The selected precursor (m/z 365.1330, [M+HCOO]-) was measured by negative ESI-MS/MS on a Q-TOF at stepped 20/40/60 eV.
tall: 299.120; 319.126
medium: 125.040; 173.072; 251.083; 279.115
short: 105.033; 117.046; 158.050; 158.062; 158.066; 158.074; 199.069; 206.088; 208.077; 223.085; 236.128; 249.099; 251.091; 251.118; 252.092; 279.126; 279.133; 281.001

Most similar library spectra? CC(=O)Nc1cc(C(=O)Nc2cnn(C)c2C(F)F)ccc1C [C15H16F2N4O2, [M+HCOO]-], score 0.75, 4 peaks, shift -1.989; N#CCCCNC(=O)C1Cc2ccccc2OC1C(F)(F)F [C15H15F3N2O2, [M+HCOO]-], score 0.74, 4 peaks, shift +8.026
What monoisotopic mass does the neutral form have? 320.1336
Write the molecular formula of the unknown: C17H18F2N2O2
Characteristic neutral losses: CH2O2 (formic acid from the adduct) to 319.126
Proposed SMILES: Cc1coc(-c2cccc(NC(=O)CC3CCCC3(F)F)c2)n1
